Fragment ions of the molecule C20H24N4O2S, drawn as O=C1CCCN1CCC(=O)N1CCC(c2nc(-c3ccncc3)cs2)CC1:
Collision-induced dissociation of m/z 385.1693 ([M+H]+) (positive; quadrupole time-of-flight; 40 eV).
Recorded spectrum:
70.065,"0.05" (C4H8N+)
98.061,"1.00" (C5H8NO+)
140.071,"0.42" (C7H10NO2+)
246.106,"0.06" (C13H16N3S+)
300.116,"0.07" (C16H18N3OS+)
CCS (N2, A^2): 186.4
